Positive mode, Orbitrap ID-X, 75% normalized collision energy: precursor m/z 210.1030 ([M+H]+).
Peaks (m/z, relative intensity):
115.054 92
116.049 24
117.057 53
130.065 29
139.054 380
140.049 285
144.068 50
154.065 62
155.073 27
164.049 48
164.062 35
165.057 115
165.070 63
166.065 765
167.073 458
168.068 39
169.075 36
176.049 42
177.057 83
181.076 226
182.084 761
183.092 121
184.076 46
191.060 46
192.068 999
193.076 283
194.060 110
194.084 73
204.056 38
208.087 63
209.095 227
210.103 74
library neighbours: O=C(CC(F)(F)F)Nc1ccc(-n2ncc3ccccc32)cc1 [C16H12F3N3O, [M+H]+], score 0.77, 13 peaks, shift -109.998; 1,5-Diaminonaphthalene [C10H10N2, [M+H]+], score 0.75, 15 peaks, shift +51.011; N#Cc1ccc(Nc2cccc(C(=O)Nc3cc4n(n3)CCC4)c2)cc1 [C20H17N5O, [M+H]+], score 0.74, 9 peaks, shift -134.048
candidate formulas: C13H11N3 (+2.0 ppm), C10H12FN3O (-3.4 ppm)
formula: C13H11N3
precursor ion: C13H12N3+
fragments: 209.095 C13H11N3+, 194.084 C13H10N2+, 193.076 C13H9N2+, 192.068 C13H8N2+, 177.057 C13H7N+, 176.049 C13H6N+
neutral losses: H3N (ammonia) to 193.076
smiles: Nc1ccc2cc3ccc(N)cc3nc2c1
name: Proflavine
